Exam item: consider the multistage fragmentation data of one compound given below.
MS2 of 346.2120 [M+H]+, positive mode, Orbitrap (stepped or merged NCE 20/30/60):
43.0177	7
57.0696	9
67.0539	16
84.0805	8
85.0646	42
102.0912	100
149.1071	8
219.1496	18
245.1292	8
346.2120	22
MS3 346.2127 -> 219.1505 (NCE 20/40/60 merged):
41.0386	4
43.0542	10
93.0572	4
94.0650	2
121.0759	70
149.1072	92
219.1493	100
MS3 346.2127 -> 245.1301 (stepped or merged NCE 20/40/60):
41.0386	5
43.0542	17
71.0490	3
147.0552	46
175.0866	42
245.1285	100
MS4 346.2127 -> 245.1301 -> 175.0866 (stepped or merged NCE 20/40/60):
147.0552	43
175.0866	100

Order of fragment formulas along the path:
C19H28N3O3+ -(C6H9NO2)-> C13H19N2O+
C19H28N3O3+ -(C5H11NO)-> C14H17N2O2+ -(C4H6O)-> C10H11N2O+
FORMULA: C19H27N3O3
SMILES: CC(C)C(=O)N1CCCc2ccc(NC(=O)NCC3CCCO3)cc21
